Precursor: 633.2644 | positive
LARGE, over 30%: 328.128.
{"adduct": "[2M+Na]+", "formula": "C15H19N3O4", "precursor_ion": "C30H38N6NaO8+", "instrument": "Bruker timsTOF Pro 2", "collision_energy": "20 eV", "ccs": "267.4"}
